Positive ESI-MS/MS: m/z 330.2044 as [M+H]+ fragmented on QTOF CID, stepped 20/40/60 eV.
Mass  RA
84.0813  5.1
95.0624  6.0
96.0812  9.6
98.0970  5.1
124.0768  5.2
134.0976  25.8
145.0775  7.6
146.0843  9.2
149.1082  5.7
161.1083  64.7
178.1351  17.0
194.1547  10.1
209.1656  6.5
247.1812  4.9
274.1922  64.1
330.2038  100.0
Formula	C16H23N7O
Smiles	CC1CC(CNC(=O)CC2CCC2)CN1c1ccc2nnnn2n1
